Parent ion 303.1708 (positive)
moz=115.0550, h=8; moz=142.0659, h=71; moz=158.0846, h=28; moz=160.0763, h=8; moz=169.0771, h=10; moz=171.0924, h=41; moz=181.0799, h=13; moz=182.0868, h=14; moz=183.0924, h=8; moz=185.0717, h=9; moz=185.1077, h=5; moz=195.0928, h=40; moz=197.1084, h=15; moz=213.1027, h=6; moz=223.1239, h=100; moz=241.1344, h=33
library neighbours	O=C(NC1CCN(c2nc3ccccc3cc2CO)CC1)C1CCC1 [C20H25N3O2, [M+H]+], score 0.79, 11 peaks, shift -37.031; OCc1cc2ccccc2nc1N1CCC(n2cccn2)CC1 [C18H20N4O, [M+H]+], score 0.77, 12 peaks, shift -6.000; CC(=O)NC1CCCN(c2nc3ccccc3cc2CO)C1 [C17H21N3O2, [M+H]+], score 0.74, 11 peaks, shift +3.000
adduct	[M+H]+
neutral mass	302.1630
candidate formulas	C9H24ClFN6O2 (+0.6 ppm), C10H22N8OS (-0.7 ppm), C17H22N2O3 (+1.6 ppm), C15H27O4P (-3.9 ppm), C15H19FN6 (-6.6 ppm); 21 CHNOPSFCl formulas within 10 ppm
formula	C17H22N2O3
smiles	OCCOC1CCCN(c2nc3ccccc3cc2CO)C1
instrument	Bruker timsTOF Pro 2
collision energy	40 eV
ccs	167.9
